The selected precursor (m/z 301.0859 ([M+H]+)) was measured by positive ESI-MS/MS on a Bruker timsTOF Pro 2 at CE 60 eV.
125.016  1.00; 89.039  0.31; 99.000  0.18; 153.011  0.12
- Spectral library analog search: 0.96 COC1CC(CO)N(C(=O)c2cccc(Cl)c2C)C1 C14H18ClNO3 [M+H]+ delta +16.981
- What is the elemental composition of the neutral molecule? C15H13ClN4O
- Peak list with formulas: 153.011 C8H6ClO+, 125.016 C7H6Cl+, 89.039 C7H5+
- The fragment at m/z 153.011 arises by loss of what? C7H8N4
- Substance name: 4-chloro-2-methyl-N-{1-methyl-1H,2H,4H-pyrazolo[3,4-b]pyridin-4-ylidene}benzamide
- Suggested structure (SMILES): c1cc(=NC(=O)c2ccc(Cl)cc2C)c2c[nH]n(C)c-2n1
